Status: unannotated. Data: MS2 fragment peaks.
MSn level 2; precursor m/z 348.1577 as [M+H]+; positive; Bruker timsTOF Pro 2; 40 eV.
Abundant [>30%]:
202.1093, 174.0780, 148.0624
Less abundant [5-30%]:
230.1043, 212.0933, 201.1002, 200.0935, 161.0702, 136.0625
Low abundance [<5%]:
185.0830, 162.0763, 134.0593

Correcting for [M+H]+, the parent compound comes out at 348.1577 - 1.0073 = 347.1504 Da.
57 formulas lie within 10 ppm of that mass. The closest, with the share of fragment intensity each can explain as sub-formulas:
C15H18FN7O2 -0.5 ppm, 100%
C16H22N5O2P -2.0 ppm, 100%
C18H17N7O +2.8 ppm, 100%
Parsimony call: C18H17N7O (+2.8 ppm, RDBE 14) beats C15H18FN7O2, which covers the fragments equally but needs more heteroatom kinds.
Here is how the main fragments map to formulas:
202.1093 C10H12N5+, loss of C8H6N2O
174.0780 C8H8N5+, loss of C10H10N2O
161.0702 C9H9N2O+, loss of C9H9N5
148.0624 C6H6N5+, loss of C12H12N2O
136.0625 C5H6N5+, loss of C13H12N2O; protonated adenine
Explained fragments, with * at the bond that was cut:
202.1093 *C1CCN(c2ncnc3nc[nH]c23)CC1
161.0702 *C(*)c1nc(-c2ccccc2)no1
136.0625 *N(*)c1ncnc2nc[nH]c12
Annotated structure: 6-[4-(3-phenyl-1,2,4-oxadiazol-5-yl)piperidin-1-yl]-7H-purine (C18H17N7O), c1cccc(-c2noc(C3CCN(c4ncnc5nc[nH]c45)CC3)n2)c1
